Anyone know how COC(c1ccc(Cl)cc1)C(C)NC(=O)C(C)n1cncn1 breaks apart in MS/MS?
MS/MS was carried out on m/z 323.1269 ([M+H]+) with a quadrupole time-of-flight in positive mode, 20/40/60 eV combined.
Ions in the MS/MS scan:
96.056 = 7
115.055 = 31
116.063 = 33
125.016 = 12
139.031 = 5
142.078 = 7
144.081 = 5
151.032 = 16
155.027 = 20
168.058 = 100
179.061 = 6
194.074 = 70
204.058 = 6
222.068 = 13
291.101 = 96
323.127 = 47
CCS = 168.3
